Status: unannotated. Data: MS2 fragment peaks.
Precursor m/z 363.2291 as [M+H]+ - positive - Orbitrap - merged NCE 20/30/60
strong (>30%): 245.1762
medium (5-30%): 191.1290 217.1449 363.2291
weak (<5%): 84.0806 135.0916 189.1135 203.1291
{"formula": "C21H26N6", "smiles": "c1ccc2c(c1)ncn2CC1CCCN1c1cc(N2CCCCC2)ncn1"}
